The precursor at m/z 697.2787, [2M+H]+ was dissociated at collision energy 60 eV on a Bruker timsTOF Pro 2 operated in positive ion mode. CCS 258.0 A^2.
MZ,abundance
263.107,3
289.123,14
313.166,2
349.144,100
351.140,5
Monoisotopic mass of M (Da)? 348.1353. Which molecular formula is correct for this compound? C17H21ClN4O2. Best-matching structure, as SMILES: Clc1ccc(-c2nnc3n2CCCCC3)cc1NC(=O)C(C)OC.
